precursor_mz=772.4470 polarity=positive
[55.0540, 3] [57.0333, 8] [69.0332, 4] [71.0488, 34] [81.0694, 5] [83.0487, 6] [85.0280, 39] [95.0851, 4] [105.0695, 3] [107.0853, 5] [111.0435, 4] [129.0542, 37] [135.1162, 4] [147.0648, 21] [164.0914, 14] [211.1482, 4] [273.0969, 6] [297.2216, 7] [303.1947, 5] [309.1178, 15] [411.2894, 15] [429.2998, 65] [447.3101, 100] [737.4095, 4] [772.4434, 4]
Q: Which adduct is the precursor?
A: [M+NH4]+
Q: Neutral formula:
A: C39H62O14
Q: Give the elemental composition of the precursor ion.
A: C39H66NO14+
Q: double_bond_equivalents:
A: 9
Q: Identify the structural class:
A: Steroids and steroid derivatives
Q: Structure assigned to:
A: 25(R)-3
Q: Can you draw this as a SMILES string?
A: CC1CCC2(OC1)OC1CC3C4CC(=O)C5CC(OC6OC(CO)C(O)C(O)C6OC6OC(C)C(O)C(O)C6O)CCC5(C)C4CCC3(C)C1(O)C2C
Q: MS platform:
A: Orbitrap ID-X
Q: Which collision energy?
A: merged NCE 15/20/60
